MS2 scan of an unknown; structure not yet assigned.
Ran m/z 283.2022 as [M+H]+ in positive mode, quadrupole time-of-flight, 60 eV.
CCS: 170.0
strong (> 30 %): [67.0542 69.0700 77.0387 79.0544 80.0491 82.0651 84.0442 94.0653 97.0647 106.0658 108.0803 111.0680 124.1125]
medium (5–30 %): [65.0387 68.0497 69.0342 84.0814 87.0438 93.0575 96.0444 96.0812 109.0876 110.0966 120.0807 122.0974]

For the [M+H]+ case the neutral comes to 283.2022 - 1.0073 = 282.1949 Da.
Filtering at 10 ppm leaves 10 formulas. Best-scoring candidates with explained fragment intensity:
C15H26N2O3 +2.1 ppm, 100%
C13H23FN6 -6.7 ppm, 96%
C8H23FN8O2 +7.5 ppm, 19%
Flag: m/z 87.0438 has no C13H23FN6-derived formula; C15H26N2O3 gives C4H7O2+.
Selected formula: C15H26N2O3 (error +2.1 ppm, RDBE 4).
Key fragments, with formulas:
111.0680 C6H9NO+, loss of C9H18NO2
108.0803 C7H10N+, loss of C8H17NO3
106.0658 C7H8N+, loss of C8H19NO3
97.0647 C6H9O+, loss of C9H18N2O2
84.0442 C4H6NO+, loss of C11H21NO2
82.0651 C5H8N+, loss of C10H19NO3
79.0544 C6H7+, loss of C9H20N2O3
77.0387 C6H5+, loss of C9H22N2O3
67.0542 C5H7+, loss of C10H20N2O3
Fragments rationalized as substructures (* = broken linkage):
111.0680 *C(=O)NC(C)C1CC1
97.0647 *CC1(*)CCOCC1
82.0651 *NC(C)C1CC1
67.0542 *C(C)C1CC1
ID: CC1CN(C(=O)NC(C)C2CC2)CC2(CCOCC2)O1  FORMULA: C15H26N2O3
